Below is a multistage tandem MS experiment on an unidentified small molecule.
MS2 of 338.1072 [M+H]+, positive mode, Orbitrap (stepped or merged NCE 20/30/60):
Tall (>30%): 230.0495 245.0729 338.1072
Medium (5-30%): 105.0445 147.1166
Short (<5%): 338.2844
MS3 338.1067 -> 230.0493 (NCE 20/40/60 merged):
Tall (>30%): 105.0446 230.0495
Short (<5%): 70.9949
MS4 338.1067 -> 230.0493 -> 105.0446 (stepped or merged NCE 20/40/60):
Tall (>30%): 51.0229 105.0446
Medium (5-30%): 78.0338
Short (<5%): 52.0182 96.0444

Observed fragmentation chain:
C17H16N5OS+ -(C7H8O)-> C10H8N5S+
- Which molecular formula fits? C17H15N5OS
- Canonical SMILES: CCC(Oc1ccccc1)c1nn2c(-c3cccnc3)nnc2s1
